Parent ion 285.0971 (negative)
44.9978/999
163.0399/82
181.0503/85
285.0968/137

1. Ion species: [M+HCOO]-
2. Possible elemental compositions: C7H17ClN4O3 (-0.1 ppm), C13H17FOS (+2.0 ppm), C10H18F2O2S (-2.7 ppm), C12H16O5 (-3.7 ppm), C8H12F4N4 (-3.8 ppm); 6 CHNOPSFCl formulas within 5 ppm
3. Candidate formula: C12H16O5
4. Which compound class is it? Organooxygen compounds / Carbonyl compounds
5. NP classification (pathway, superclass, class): Terpenoids > Meroterpenoids > Miscellaneous meroterpenoids
6. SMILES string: CC(C)(O)C1OC1C1=CC(=O)C2(C)OC2C1O
7. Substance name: Acremine I
8. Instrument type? Orbitrap ID-X
9. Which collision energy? NCE 15/20/60 merged
